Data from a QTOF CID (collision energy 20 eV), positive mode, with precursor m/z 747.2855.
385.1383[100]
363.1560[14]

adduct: [2M+Na]+
neutral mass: 362.1478
formula: C18H22N2O6
rdbe: 9
